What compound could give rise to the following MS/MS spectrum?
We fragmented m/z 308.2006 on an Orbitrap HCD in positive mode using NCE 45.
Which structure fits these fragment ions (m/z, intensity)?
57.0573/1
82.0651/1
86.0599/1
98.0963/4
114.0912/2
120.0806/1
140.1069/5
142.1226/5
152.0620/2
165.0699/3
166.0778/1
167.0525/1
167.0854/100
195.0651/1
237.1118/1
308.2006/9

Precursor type [M+H]+; M(neutral) = 308.2006 - 1.0073 = 307.1933 Da.
A 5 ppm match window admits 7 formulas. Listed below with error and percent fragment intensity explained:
C11H23F2N7O +0.4 ppm, 92%
C21H25NO -0.9 ppm, 98%
C13H29N3O3S +1.2 ppm, 14%
C14H22FN7 +4.1 ppm, 7%
C18H26FNO2 -4.7 ppm, 15%
Result: C21H25NO explains the most MS/MS signal at -0.9 ppm, RDBE 10.
Which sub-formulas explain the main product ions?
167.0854 C13H11+, loss of C8H15NO
165.0699 C13H9+, loss of C8H17NO
142.1226 C8H16NO+, loss of C13H10
140.1069 C8H14NO+, loss of C13H12
98.0963 C6H12N+, loss of C15H14O
Explained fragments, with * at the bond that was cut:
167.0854 *C(c1ccccc1)c1ccccc1
165.0699 *C(c1ccccc1)c1ccccc1
142.1226 *OC1CC2CCC(C1)N2C
140.1069 *OC1CC2CCC(C1)N2C
Likely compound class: Diphenylmethanes
Output: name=benztropine; formula=C21H25NO; smiles=CN1C2CCC1CC(OC(c1ccccc1)c1ccccc1)C2
